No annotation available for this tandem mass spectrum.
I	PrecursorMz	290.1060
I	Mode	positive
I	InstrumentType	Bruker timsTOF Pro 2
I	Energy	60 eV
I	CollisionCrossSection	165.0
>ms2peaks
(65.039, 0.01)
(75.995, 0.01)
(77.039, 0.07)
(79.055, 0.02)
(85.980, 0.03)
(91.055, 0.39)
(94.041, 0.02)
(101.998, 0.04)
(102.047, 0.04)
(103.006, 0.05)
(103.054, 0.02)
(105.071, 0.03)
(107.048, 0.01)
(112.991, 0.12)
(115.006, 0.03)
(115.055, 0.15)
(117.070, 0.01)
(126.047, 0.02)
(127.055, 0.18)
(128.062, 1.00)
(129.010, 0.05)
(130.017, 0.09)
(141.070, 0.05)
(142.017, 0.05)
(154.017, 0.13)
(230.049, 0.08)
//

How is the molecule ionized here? [M+H]+. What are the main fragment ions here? 154.017 C6H5ClN3+, 128.062 C10H8+, 127.055 C10H7+, 115.055 C9H7+, 91.055 C7H7+. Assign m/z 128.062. C10H8+. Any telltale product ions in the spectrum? 77.039 = phenyl. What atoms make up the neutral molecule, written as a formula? C15H16ClN3O. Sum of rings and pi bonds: 9. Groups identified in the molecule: alcohol, aniline nitrogen, benzene ring, pyrimidine, aryl chloride. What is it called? (1s,3s)-3-{[(5-chloropyrimidin-2-yl)amino]methyl}-3-phenylcyclobutan-1-ol. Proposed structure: OC1CC(CNc2ncc(Cl)cn2)(c2ccccc2)C1.
